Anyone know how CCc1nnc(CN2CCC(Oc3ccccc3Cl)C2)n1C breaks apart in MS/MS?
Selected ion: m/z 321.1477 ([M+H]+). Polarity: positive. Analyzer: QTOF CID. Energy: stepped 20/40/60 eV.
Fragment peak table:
Mass,Intensity %,label
82.0658,9,C5H8N+
83.0735,12,C5H9N+
112.0875,2,C5H10N3+
210.0688,100,C11H13ClNO+
321.1486,17,C16H22ClN4O+
